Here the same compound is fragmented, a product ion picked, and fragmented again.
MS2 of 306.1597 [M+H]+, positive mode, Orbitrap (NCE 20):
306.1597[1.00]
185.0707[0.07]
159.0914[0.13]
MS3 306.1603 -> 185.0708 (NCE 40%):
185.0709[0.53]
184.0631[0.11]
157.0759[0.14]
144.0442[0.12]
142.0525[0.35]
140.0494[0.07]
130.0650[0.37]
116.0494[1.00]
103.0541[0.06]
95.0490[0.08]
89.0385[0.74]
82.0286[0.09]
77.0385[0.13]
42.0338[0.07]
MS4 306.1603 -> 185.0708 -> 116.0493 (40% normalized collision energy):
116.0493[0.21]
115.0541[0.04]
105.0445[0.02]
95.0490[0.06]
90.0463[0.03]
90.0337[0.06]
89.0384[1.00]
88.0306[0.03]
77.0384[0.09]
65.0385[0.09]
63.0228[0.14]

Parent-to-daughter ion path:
C19H20N3O+ -(C8H11N)-> C11H9N2O+ -(C3H3NO)-> C8H6N+
{"formula": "C19H19N3O", "smiles": "Cc1ccc(C)c(NC(=O)c2cc(C)nn2-c2ccccc2)c1"}
